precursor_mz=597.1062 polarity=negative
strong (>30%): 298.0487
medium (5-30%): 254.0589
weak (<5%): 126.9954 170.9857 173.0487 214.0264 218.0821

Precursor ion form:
[2M-H]-
Proposed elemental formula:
C13H14ClNO5
Assign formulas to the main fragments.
298.0487 C13H13ClNO5-, 254.0589 C12H13ClNO3-, 218.0821 C12H12NO3-
Which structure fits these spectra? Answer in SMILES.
O=C(O)CC1CN(C(=O)c2cc(O)ccc2Cl)CCO1
Instrument:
Bruker timsTOF Pro 2
Collision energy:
20/40/60 eV combined
CCS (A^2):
223.6
